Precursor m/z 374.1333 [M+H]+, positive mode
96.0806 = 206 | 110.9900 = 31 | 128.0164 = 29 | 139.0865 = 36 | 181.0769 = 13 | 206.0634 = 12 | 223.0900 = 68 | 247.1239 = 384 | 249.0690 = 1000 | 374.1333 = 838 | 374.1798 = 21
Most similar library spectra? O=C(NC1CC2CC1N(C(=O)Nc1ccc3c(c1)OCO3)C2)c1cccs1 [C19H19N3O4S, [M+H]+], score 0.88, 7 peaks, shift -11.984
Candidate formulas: C19H20FN3O2S (0.0 ppm), C11H22ClF2N7OS (-0.8 ppm), C21H24ClNOS (-1.8 ppm), C24H17F2NO (-4.8 ppm); 53 CHNOPSFCl formulas within 5 ppm
Based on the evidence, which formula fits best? C19H20FN3O2S
Resolved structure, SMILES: O=C(NC1CC2CC1N(C(=O)NCc1cccc(F)c1)C2)c1cccs1
Identity: N-[(3-FLUOROPHENYL)METHYL]-6-(THIOPHENE-2-AMIDO)-2-AZABICYCLO[2.2.1]HEPTANE-2-CARBOXAMIDE
MS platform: Orbitrap ID-X
CE: NCE 20%
